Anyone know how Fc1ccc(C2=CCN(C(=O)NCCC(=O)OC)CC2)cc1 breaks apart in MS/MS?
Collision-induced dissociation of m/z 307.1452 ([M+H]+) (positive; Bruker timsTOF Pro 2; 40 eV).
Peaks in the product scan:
127.0542: 7, 133.0448: 8, 135.0609: 4, 141.0699: 5, 145.0450: 7
146.0531: 100, 147.0604: 51, 159.0609: 7, 161.0766: 61, 175.0559: 29
176.0869: 3, 204.0824: 10
Ion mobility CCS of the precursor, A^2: 174.6
